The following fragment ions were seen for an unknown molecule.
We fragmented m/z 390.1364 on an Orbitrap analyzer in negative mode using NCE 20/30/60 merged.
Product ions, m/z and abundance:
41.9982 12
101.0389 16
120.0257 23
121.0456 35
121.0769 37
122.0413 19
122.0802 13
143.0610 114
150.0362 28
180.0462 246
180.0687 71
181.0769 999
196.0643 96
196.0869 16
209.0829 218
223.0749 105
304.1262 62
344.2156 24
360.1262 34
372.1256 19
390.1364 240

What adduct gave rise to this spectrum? [M-H]-. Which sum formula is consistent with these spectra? C21H18FN5O2. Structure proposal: Cc1c(C(=O)NC(CO)c2ccc(F)cc2)nnn1-c1cccc2cnccc12.
